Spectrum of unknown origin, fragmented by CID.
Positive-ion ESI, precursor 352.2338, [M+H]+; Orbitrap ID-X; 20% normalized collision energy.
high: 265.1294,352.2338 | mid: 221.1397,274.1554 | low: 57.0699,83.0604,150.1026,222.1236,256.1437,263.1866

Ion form [M+H]+; neutral M computed as 352.2338 - 1.0073 = 351.2265.
Only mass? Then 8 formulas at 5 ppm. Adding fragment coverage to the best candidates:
C17H37NO2S2 -0.1 ppm, 79%
C15H31F2N5S -0.9 ppm, 81%
C12H30ClN9O +1.0 ppm, 86%
C11H30N9O2P +1.5 ppm, 83%
C17H29N5O3 -1.5 ppm, 88%
Candidate C17H29N5O3 preferred (-1.5 ppm, RDBE 6); candidates such as C12H30ClN9O achieve the same coverage only with more heteroatom kinds.
MS2 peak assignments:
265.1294 C12H17N4O3+, loss of C5H13N
221.1397 C11H17N4O+, loss of C6H13NO2
Give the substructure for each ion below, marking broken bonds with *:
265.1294 *C(=O)N1CC(NC(=O)COC)C(c2nccn2C)C1
221.1397 *CN(C)C(=O)N1CC(*)C(c2nccn2C)C1
Pretty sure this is COCC(=O)NC1CN(C(=O)N(C)CC(C)C)CC1c1nccn1C - formula checks out as C17H29N5O3.
